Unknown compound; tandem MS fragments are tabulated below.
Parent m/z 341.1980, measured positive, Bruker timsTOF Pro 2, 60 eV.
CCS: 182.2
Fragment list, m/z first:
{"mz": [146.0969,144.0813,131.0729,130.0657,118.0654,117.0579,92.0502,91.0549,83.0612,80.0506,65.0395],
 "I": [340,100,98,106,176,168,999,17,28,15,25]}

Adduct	[M+H]+
Neutral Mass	340.1899
Precursor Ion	C19H25N4O2+
Fragments	146.0969 C10H12N+, 118.0654 C8H8N+, 92.0502 C6H6N+
Formula	C19H24N4O2
Rdbe	10
Groups	amide; alcohol; pyridine; pyrazole
Smiles	Cc1cnn(C2C(O)CC2NC(=O)C2(c3cccnc3)CCCC2)c1
